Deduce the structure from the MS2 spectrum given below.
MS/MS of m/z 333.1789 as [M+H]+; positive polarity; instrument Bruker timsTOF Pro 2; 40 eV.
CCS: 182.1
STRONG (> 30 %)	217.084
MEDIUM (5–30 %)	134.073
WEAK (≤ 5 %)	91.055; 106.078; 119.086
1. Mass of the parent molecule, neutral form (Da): 332.1712
2. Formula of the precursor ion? C16H24F3N2O2+
3. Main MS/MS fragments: 217.084 C11H12F3O+, 134.073 C9H10O+, 106.078 C8H10+
4. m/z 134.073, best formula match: C9H10O+
5. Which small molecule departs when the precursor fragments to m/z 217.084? C5H12N2O
6. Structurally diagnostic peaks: 91.055 = benzyl/tropylium
7. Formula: C16H23F3N2O2
8. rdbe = 5
9. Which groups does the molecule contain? amide, primary amine, benzene ring, trifluoromethyl
10. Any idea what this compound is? 2-amino-N-{[3,5-dimethyl-4-(2,2,2-trifluoroethoxy)phenyl]methyl}-N,2-dimethylpropanamide
11. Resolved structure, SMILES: Cc1cc(CN(C)C(=O)C(C)(C)N)cc(C)c1OCC(F)(F)F
